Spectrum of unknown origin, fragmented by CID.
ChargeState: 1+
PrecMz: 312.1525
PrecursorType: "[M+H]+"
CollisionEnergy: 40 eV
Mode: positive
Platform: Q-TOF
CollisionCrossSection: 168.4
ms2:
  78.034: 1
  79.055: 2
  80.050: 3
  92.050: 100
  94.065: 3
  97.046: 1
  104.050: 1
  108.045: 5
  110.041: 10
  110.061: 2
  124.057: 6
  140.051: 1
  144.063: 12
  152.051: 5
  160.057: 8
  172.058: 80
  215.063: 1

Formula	C15H19F2N3O2
Groups	urea, pyridine, alkyne
Smiles	C#CC(NC(=O)NCc1cccnc1OCC(F)F)C(C)C
